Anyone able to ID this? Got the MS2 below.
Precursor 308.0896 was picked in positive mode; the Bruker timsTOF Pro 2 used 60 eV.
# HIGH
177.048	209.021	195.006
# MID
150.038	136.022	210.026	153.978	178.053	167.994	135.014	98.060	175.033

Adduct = [M+H]+
Neutral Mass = 307.0813
Fragments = 209.021 C9H9N2S2+; 195.006 C8H7N2S2+; 177.048 C9H9N2S+
Formula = C14H17N3OS2
Rdbe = 8
Smiles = Cc1nc(SC2CCN(C)C2=O)c2c(C)c(C)sc2n1
